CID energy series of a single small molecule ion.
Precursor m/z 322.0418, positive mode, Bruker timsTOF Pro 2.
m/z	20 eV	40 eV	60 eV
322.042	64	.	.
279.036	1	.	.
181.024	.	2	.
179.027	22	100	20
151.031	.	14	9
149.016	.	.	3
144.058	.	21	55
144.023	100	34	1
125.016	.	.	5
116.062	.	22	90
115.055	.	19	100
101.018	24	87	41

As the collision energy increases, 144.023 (C4H6N3OS+) gives way to 115.055 (C9H7+) as the dominant ion.
Which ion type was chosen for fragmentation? [M+H]+. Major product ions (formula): 179.027 C10H8ClO+; 151.031 C9H8Cl+; 144.023 C4H6N3OS+; 116.062 C9H8+; 115.055 C9H7+; 101.018 C3H5N2S+. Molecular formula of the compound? C14H12ClN3O2S. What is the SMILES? Cc1nnsc1C(=O)NC(C)c1cc2cc(Cl)ccc2o1.
